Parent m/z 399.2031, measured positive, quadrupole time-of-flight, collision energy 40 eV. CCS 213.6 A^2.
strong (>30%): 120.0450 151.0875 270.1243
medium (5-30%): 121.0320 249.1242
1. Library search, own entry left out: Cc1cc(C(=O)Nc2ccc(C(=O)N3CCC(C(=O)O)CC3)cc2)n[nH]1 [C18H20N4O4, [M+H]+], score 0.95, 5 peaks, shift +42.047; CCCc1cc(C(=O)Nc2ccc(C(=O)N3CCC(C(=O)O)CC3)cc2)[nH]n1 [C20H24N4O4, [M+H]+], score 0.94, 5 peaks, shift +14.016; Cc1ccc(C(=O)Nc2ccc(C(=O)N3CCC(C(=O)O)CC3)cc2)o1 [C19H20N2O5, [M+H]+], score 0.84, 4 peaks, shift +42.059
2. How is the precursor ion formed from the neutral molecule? [M+H]+
3. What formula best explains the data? C21H26N4O4
4. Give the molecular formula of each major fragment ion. 270.1243 C15H16N3O2+, 249.1242 C13H17N2O3+, 151.0875 C8H11N2O+, 120.0450 C7H6NO+
5. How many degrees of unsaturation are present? 11
6. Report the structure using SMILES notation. CC(C)(C)c1cc(C(=O)Nc2ccc(C(=O)N3CCC(C(=O)O)CC3)cc2)[nH]n1
